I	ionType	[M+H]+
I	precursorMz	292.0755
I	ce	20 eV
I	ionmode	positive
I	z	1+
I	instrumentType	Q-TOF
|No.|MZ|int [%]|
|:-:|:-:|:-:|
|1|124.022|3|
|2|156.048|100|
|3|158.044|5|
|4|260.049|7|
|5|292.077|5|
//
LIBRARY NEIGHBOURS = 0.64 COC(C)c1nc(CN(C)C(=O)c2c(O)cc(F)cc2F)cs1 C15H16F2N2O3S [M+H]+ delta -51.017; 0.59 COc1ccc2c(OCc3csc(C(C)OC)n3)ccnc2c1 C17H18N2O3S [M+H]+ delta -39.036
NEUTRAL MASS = 291.0678
FORMULA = C13H13N3O3S
PRECURSOR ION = C13H14N3O3S+
SMILES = COC(C)c1nc(Cn2c(=O)oc3cccnc32)cs1
